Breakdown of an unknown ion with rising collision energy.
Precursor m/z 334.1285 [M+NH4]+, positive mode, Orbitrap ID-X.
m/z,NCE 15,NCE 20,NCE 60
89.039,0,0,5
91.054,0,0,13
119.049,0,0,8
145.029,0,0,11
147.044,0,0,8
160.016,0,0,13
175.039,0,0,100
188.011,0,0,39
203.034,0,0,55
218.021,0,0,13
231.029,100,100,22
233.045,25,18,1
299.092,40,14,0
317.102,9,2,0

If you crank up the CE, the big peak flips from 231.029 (C12H7O5+) to 175.039 (C10H7O3+).
Question: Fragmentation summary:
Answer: 299.092 C17H15O5+, 233.045 C12H9O5+, 231.029 C12H7O5+, 218.021 C11H6O5+, 203.034 C11H7O4+, 188.011 C10H4O4+, 175.039 C10H7O3+
Question: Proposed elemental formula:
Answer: C17H16O6
Question: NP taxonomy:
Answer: Shikimates and Phenylpropanoids / Coumarins
Question: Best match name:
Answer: Apaensin
Question: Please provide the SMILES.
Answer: C=C(C)C(O)COc1c2ccoc2c(OC)c2oc(=O)ccc12
